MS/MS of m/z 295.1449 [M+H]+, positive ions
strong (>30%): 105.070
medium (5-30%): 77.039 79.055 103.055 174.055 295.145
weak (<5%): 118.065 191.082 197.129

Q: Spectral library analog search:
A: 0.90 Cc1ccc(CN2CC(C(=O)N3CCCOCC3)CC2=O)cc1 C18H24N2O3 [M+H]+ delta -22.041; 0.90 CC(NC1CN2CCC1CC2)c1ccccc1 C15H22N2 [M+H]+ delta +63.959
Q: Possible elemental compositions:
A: C18H18N2O2 (+2.7 ppm), C10H22N4O4S (+4.9 ppm), C13H16F2N6 (-9.6 ppm); 24 CHNOPSFCl formulas within 10 ppm
Q: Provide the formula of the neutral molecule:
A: C18H18N2O2
Q: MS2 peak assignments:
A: 174.055 C10H8NO2+, 105.070 C8H9+, 103.055 C8H7+, 79.055 C6H7+, 77.039 C6H5+
Q: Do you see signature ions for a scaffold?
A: 77.039 = phenyl
Q: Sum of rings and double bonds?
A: 11
Q: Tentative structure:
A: c1cc(C(=O)NCc2ccc(C)cc2)cc2c1NC(=O)CC2
Q: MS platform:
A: Bruker timsTOF Pro 2
Q: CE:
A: 20/40/60 eV combined
Q: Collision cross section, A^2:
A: 176.9
